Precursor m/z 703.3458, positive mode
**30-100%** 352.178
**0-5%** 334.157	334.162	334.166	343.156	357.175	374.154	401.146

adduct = [2M+H]+
formula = C19H21N5O2
fragments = 352.178 C19H22N5O2+
smiles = Cc1cc(C(=O)NC2CCC(=O)NC2(C)C)nn1-c1cccc(C#N)c1
name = 1-(3-cyanophenyl)-N-(2,2-dimethyl-6-oxopiperidin-3-yl)-5-methyl-1H-pyrazole-3-carboxamide
instrument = Bruker timsTOF Pro 2
collision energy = 20 eV
ccs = 261.1
